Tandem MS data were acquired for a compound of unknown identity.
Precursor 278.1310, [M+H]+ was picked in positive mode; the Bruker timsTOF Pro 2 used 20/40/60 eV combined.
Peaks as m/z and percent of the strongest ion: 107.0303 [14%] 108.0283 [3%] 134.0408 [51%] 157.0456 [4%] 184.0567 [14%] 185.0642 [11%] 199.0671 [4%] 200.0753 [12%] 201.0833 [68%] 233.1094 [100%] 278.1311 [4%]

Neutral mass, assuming [M+H]+: 278.1310 - 1.0073 = 277.1237 Da.
Even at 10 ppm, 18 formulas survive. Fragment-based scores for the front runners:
C15H20NO2P +2.0 ppm, 64%
C14H16FN3O2 +3.9 ppm, 87%
C9H14F3N7 -9.2 ppm, 40%
C7H13F2N9O +9.4 ppm, 58%
For C14H16FN3O2, m/z 134.0408 corresponds to C8H5FN+; C15H20NO2P offers no such fragment.
Fragments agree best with C14H16FN3O2, which has 8 rings plus double bonds and a +3.9 ppm error.
So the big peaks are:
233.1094 C13H14FN2O+, loss of formamide (or NH3 + CO) (CH3NO)
201.0833 C12H10FN2+, loss of C2H7NO2
200.0753 C12H9FN2+, loss of C2H8NO2
199.0671 C12H8FN2+, loss of C2H9NO2
185.0642 C12H8FN+, loss of C2H9N2O2
184.0567 C12H7FN+, loss of C2H10N2O2
134.0408 C8H5FN+, loss of C6H12N2O2
107.0303 C7H4F+, loss of C7H13N3O2
For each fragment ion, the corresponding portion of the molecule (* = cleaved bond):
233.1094 *C1CC(OC)CN1Cc1cc(F)ccc1C#N
201.0833 *C1CC(*)N(Cc2cc(F)ccc2C#N)C1
200.0753 *C1CC(*)N(Cc2cc(F)ccc2C#N)C1
199.0671 *C1CC(*)N(Cc2cc(F)ccc2C#N)C1
Hit: (2S,4S)-1-[(2-cyano-5-fluorophenyl)methyl]-4-methoxypyrrolidine-2-carboxamide, C14H16FN3O2, COC1CC(C(N)=O)N(Cc2cc(F)ccc2C#N)C1
